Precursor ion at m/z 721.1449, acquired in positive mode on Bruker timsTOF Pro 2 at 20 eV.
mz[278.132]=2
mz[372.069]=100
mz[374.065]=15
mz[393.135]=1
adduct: [2M+Na]+
neutral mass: 349.0784
formula: C17H16FNO4S
